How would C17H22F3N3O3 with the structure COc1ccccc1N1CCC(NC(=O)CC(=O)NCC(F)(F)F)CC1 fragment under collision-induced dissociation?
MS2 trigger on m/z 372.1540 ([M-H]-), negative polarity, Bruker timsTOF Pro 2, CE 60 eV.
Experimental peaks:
ions = {52.0202: 2, 68.9951: 6, 76.0004: 3, 78.0166: 27, 80.0145: 100, 84.0461: 3, 93.0158: 49, 100.0207: 46, 103.9947: 7, 107.0381: 10, 112.0767: 25, 120.0265: 41, 122.0214: 3, 134.0601: 10}
Ion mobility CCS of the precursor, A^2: 189.2
